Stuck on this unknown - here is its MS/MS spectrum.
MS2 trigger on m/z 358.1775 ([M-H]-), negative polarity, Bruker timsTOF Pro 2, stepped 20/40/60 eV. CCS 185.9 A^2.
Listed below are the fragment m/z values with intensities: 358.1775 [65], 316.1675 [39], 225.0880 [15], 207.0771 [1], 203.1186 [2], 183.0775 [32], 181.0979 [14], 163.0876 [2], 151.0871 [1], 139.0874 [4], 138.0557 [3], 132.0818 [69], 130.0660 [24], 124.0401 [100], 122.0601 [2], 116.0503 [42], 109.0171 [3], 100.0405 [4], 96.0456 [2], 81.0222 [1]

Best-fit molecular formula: C19H25N3O4
What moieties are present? amide, alcohol, benzene ring, pyrrolidine
Tentative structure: CC(=O)N1CC(O)CC1C(=O)NC(C)C(=O)N1c2ccccc2CC1C
